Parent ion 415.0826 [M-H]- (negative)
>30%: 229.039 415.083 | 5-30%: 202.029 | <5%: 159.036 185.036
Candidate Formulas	C16H18ClFN4O6 (0.0 ppm), C20H12F4N4O2 (+0.6 ppm), C14H23ClFN2O7P (-4.0 ppm), C19H14F2N4O5 (-8.1 ppm), C14H20N6O5S2 (-9.1 ppm); 262 CHNOPSFCl formulas within 10 ppm
Formula	C20H12F4N4O2
Precursor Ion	C20H11F4N4O2-
Smiles	O=C(Nc1ccc(-c2cnco2)cc1)c1cnn(-c2ccc(F)cc2)c1C(F)(F)F
Name	1-(4-fluorophenyl)-N-[4-(1,3-oxazol-5-yl)phenyl]-5-(trifluoromethyl)-1H-pyrazole-4-carboxamide
Instrument	Bruker timsTOF Pro 2
Collision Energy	20 eV
Ccs	196.5
